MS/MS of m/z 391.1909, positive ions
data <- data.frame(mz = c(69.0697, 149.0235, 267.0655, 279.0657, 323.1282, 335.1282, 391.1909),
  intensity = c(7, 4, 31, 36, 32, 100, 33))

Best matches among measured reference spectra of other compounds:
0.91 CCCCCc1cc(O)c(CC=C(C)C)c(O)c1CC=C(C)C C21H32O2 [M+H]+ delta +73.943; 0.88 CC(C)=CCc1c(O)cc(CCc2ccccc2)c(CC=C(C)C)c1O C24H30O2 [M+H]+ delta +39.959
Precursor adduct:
[M+H]+
Determine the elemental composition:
C25H26O4
Give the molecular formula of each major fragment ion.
335.1282 C21H19O4+; 323.1282 C20H19O4+; 279.0657 C17H11O4+; 267.0655 C16H11O4+; 69.0697 C5H9+
DBE:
13
What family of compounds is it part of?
Isoflavonoids / Isoflav-2-enes
Which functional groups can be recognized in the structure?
phenol; benzene ring; prenyl
What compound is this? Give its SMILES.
CC(C)=CCc1cc(-c2coc3c(CC=C(C)C)c(O)ccc3c2=O)ccc1O
State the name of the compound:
Erysubin f
Natural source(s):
Erythrina poeppigiana, Erythrina variegata and others
MS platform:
Orbitrap ID-X
Collision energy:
NCE 30%
